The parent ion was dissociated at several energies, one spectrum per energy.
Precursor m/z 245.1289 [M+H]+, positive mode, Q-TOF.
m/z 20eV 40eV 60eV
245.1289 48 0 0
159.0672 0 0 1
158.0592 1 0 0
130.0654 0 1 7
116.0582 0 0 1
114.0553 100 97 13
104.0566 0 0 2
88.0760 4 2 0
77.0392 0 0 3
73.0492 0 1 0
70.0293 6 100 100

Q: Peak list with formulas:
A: 70.0293 C3H4NO+
Q: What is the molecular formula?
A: C14H16N2O2
Q: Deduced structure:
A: c12cc(OC)ccc1N(C(=O)C(C)(C)C#N)CC2
